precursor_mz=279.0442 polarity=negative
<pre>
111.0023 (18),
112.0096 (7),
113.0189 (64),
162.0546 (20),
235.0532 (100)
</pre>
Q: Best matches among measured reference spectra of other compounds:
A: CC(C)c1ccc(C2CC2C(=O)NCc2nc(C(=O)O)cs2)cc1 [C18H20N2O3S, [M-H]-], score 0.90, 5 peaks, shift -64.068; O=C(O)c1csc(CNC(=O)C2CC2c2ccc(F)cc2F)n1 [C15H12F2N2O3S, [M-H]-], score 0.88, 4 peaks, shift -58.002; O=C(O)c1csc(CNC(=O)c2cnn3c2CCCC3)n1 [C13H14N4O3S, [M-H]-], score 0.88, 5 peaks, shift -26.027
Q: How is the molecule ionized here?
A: [M-H]-
Q: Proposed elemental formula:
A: C12H12N2O4S
Q: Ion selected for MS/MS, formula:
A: C12H11N2O4S-
Q: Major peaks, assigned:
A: 235.0532 C11H11N2O2S-, 113.0189 C4H5N2S-, 111.0023 C4H3N2S-
Q: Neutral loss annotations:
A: CO2 (carbon dioxide) to 235.0532
Q: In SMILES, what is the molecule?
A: Cc1cc(C)c(C(=O)NCc2nc(C(=O)O)cs2)o1
Q: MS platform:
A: Bruker timsTOF Pro 2
Q: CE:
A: 20/40/60 eV combined
Q: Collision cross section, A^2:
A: 172.7
